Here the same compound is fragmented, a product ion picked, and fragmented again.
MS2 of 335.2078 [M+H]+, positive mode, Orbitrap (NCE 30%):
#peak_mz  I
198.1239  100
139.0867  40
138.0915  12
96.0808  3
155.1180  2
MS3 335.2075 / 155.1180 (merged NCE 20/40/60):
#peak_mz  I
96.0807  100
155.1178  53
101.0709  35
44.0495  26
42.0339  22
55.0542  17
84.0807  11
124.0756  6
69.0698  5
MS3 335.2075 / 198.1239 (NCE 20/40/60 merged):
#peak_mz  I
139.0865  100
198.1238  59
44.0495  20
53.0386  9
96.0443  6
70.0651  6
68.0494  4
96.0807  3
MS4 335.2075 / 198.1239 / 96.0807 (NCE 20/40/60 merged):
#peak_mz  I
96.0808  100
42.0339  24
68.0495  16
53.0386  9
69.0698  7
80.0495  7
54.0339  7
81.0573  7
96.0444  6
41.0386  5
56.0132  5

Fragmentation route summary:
C17H27N4O3+, minus C9H12N2O2 gives C8H15N2O+
C17H27N4O3+, minus C8H11NO gives C9H16N3O2+, minus C3H6N2O2 gives C6H10N+
{"formula": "C17H26N4O3", "smiles": "CNC(=O)CN1CCC(NC(=O)N2CCC(c3ccco3)C2)CC1"}
